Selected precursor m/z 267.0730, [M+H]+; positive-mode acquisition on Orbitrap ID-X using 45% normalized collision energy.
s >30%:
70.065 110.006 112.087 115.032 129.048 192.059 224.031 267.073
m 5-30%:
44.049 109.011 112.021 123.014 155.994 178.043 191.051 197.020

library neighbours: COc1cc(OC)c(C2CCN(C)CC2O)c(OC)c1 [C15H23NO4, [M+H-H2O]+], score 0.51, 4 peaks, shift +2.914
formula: C11H14N4S2
name: ZERENEX ZXG007313
smiles: c1csc(C2=NN=C(N3CCNCC3)SC2)c1
